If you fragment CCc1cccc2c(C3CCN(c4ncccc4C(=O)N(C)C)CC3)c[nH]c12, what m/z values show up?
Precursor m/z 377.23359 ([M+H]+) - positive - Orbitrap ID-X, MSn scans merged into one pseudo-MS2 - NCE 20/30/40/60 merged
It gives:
strong (>30%): 154.06511 180.08081 155.07297 187.08675 181.08861 195.10428 169.07608 161.07103 133.07605 145.06482
medium (5-30%): 152.06204 129.06985 184.11222 127.05422 155.06036 128.06203 210.12789 168.06827 332.17599 118.05256
